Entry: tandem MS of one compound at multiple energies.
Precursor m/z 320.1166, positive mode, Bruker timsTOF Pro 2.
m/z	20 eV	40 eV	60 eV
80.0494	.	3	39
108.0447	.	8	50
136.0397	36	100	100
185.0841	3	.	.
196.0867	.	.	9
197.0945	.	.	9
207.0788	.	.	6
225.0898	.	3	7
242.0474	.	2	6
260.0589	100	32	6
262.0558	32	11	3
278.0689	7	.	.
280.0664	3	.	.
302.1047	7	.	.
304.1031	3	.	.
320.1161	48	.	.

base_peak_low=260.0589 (C13H11ClN3O+); base_peak_high=136.0397 (C7H6NO2+)
Question: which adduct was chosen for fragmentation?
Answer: [M+H]+
Question: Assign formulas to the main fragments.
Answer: 260.0589 C13H11ClN3O+; 136.0397 C7H6NO2+; 108.0447 C6H6NO+; 80.0494 C5H6N+
Question: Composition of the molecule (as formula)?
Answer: C16H18ClN3O2
Question: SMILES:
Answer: Cc1ccc(C(=O)Nc2cccc(Cl)c2NC(C)C)c(=O)[nH]1
